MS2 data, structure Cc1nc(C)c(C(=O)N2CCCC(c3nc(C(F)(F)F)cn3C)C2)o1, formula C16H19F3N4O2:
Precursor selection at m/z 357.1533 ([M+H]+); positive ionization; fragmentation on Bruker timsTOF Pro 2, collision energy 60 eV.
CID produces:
mz,intensity,formula
68.0503,33,C4H6N+
96.0449,53,C5H6NO+
163.0483,100,C6H6F3N2+
189.0640,27,C8H8F3N2+
197.0887,21,C10H11F2N2+
201.0634,18,C9H8F3N2+
203.0797,25,C9H10F3N2+
217.0954,22,C10H12F3N2+
